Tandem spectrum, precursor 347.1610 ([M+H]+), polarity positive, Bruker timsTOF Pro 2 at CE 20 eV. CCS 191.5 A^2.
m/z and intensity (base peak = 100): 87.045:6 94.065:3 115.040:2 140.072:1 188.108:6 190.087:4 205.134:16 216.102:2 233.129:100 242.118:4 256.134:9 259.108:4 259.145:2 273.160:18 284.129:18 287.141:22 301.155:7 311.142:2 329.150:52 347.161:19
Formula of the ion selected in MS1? C18H23N2O5+. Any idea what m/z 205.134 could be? C12H17N2O+. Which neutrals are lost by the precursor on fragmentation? H2O (water) to 329.150, CH2O2 (formic acid (or H2O + CO)) to 301.155. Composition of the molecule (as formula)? C18H22N2O5. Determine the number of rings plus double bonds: 9. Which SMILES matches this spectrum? CCC1(c2ccc(NC(=O)C(C)(C)C(=O)O)cc2)CCC(=O)NC1=O.
